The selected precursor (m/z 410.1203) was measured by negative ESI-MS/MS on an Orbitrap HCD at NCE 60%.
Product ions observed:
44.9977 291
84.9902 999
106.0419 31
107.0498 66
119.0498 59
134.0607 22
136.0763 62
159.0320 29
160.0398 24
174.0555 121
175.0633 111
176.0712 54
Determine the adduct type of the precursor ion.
[M+HCOO]-
Which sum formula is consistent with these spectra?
C19H18F3NO3
Tentative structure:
CN(Cc1cccc(O)c1)C(=O)C1CC1c1ccccc1OC(F)(F)F
